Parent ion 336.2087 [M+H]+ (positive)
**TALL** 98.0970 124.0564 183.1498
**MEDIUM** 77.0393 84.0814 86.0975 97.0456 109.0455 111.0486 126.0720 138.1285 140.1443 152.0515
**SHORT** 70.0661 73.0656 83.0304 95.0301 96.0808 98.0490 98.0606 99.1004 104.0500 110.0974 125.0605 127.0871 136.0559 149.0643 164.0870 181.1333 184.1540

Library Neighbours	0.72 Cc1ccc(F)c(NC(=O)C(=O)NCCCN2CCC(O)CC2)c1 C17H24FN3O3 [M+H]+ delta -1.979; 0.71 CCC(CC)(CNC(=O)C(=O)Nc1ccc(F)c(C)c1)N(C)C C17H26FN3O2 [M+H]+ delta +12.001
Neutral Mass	335.2009
Formula	C18H26FN3O2
Precursor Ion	C18H27FN3O2+
Fragments	183.1498 C10H19N2O+, 124.0564 C7H7FN+, 98.0970 C6H12N+
Rdbe	7
Groups	amide; tertiary amine; benzene ring; piperidine; aryl fluoride
Smiles	Cc1ccc(NC(=O)C(=O)NCC(C)CN2CCCCC2)cc1F
Instrument	Bruker timsTOF Pro 2
Collision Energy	60 eV
Ccs	187.1
